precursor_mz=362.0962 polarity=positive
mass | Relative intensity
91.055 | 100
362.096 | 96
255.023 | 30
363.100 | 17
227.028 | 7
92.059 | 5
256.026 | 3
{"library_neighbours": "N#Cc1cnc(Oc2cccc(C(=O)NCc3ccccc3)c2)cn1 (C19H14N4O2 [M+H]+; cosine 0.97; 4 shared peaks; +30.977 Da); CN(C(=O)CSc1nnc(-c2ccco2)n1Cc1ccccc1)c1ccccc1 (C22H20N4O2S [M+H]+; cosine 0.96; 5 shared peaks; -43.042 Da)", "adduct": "[M+H]+", "neutral_mass": "361.0885", "formula": "C20H15N3O2S", "diagnostic_ions": "91.055 = benzyl/tropylium", "name": "N-benzyl-3-{thieno[2,3-d]pyrimidin-4-yloxy}benzamide", "smiles": "O=C(NCc1ccccc1)c1cccc(Oc2ncnc3sccc23)c1", "instrument": "Bruker timsTOF Pro 2", "collision_energy": "stepped 20/40/60 eV", "ccs": "195.3"}
